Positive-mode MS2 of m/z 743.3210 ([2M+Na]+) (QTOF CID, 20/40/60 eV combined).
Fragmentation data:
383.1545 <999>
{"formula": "C20H22F2N2O2"}
